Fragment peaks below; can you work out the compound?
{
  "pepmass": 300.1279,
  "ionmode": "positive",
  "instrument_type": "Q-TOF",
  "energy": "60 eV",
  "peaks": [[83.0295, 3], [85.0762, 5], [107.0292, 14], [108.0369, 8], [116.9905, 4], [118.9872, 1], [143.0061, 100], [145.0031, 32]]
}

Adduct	[M+H]+
Formula	C14H19ClFN3O
Name	3-amino-1-{4-[(2-chloro-6-fluorophenyl)methyl]piperazin-1-yl}propan-1-one
Smiles	NCCC(=O)N1CCN(Cc2c(F)cccc2Cl)CC1
